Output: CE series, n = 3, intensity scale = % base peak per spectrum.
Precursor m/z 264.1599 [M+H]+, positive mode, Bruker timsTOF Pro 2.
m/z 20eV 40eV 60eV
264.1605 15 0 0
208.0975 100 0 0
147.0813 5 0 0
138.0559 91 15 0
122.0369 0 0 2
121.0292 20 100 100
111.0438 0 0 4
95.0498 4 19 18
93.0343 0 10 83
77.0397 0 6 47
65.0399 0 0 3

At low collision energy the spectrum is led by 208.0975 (C11H14NO3+); at high energy, 121.0292 (C7H5O2+) takes over.
- Annotate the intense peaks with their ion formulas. 208.0975 C11H14NO3+, 138.0559 C7H8NO2+, 121.0292 C7H5O2+, 95.0498 C6H7O+, 93.0343 C6H5O+, 77.0397 C6H5+
- Candidate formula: C15H21NO3
- Enter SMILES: CC(C)(C)OC1CC(Oc2ccc(C(N)=O)cc2)C1
